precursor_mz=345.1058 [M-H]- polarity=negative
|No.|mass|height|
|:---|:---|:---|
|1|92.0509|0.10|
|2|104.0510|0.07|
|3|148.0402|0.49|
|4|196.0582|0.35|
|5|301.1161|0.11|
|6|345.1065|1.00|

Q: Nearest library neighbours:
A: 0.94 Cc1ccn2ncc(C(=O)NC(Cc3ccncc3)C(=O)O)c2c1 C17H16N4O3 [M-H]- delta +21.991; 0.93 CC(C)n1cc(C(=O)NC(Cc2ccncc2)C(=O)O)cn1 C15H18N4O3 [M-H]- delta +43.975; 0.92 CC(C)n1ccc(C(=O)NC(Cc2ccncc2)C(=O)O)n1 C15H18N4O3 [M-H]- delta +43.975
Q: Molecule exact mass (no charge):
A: 346.1129
Q: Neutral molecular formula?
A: C18H16F2N2O3
Q: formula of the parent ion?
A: C18H15F2N2O3-
Q: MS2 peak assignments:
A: 301.1161 C17H15F2N2O-; 196.0582 C10H8F2NO-; 148.0402 C8H6NO2-; 104.0510 C7H6N-; 92.0509 C6H6N-
Q: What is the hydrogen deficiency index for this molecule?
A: 11
Q: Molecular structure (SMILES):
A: O=C(O)C(Cc1ccncc1)NC(=O)C1CC1c1ccc(F)c(F)c1
Q: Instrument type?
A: Bruker timsTOF Pro 2
Q: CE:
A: 20 eV
Q: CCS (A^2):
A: 184.1
